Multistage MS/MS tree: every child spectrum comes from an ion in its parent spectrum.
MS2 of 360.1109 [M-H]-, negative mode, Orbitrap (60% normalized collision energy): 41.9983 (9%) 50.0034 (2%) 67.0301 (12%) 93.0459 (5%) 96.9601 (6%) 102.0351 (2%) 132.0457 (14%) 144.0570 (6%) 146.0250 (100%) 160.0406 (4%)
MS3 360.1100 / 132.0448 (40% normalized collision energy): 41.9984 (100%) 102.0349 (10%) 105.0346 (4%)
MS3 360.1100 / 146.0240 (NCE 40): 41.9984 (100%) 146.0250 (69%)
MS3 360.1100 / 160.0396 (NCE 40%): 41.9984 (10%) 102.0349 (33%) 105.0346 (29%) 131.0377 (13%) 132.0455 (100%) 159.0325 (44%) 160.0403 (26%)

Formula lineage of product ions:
C19H14N5O3-, minus C11H8N4O2 gives C8H6NO-
C19H14N5O3-, minus C11H10N4O gives C8H4NO2-
C19H14N5O3-, minus C10H8N4O gives C9H6NO2-
Q: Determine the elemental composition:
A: C19H15N5O3
Q: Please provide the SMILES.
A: O=C(CN1C(=O)c2ccccc2C1=O)NCc1cccnc1-n1ccnc1
